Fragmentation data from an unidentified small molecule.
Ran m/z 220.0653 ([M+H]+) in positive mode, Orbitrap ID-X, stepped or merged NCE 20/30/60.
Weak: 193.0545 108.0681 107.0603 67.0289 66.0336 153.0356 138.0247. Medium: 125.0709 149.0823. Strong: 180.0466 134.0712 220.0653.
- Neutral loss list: CHN (hydrogen cyanide) to 193.0545
- Deduce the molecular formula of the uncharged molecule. C9H9N5S
- SMILES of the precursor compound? Cc1cc(C)n2nc(SCC#N)nc2n1
